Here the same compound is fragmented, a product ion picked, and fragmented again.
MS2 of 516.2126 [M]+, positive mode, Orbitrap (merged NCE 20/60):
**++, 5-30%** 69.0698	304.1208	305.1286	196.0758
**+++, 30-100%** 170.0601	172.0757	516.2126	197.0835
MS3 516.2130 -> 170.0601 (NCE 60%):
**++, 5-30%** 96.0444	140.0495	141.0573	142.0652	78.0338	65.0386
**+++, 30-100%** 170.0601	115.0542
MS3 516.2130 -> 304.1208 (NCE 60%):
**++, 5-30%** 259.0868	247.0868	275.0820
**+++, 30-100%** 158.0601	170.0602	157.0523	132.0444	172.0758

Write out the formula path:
C29H30N3O6+ -(C18H22N2O5)-> C11H8NO+
C29H30N3O6+ -(C10H14NO4)-> C19H16N2O2+
Elemental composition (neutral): C29H30N3O6+
SMILES: CCN1C(=CC=Cc2oc3ccccc3[n+]2CCCCCC(=O)ON2C(=O)CCC2=O)Oc2ccccc21
Assigned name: CY2-SE
